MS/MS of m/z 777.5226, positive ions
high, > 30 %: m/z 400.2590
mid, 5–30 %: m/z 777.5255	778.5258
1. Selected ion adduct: [2M+Na]+
2. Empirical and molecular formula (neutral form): C21H35N3O3
3. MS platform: Bruker timsTOF Pro 2
4. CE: 20 eV
5. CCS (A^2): 289.3
